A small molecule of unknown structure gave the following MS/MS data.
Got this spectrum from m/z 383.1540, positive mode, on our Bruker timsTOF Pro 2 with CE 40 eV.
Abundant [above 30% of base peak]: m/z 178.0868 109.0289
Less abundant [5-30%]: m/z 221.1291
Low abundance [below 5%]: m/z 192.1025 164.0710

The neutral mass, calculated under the [M+H]+ assumption, is 383.1540 - 1.0073 = 382.1467 Da.
Elemental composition C20H22N4O2S (+1.0 ppm, RDBE 12), picked from 113 formulas within 10 ppm.
Peak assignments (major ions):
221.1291 C12H17N2O2+, loss of C8H6N2S
178.0868 C10H12NO2+, loss of C10H11N3S
109.0289 C6H5O2+, loss of C14H18N4S
The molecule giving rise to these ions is c1ccc(-c2nnc(CN3CCC(NC(=O)c4ccoc4C)CC3)s2)cc1 (C20H22N4O2S).
